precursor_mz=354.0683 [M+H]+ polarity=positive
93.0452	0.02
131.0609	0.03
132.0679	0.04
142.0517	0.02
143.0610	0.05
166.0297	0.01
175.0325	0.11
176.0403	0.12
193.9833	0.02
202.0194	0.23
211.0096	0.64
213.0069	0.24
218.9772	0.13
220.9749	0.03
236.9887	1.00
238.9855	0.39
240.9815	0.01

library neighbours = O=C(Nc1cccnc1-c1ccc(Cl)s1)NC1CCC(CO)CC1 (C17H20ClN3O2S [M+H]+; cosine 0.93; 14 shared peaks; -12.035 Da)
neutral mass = 353.0601
candidate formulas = C10H13F2N5O5S (+1.4 ppm), C12H19NO7S2 (+2.1 ppm), C15H16ClN3O3S (+2.6 ppm), C15H13ClFN3O4 (+9.0 ppm); 125 CHNOPSFCl formulas within 10 ppm
formula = C15H16ClN3O3S
fragments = 236.9887 C10H6ClN2OS+; 218.9772 C10H4ClN2S+; 211.0096 C9H8ClN2S+
name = 1-[2-(5-chlorothiophen-2-yl)pyridin-3-yl]-3-[3-(hydroxymethyl)oxolan-3-yl]urea
smiles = O=C(Nc1cccnc1-c1ccc(Cl)s1)NC1(CO)CCOC1
instrument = Bruker timsTOF Pro 2
collision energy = 40 eV
ccs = 178.4
